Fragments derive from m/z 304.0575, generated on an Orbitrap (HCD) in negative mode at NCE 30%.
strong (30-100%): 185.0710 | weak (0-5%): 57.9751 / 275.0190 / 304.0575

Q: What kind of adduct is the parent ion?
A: [M-H]-
Q: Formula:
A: C14H15N3OS2
Q: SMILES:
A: c1ccccc1C1CC1C(=O)Nc1nnc(SCC)s1
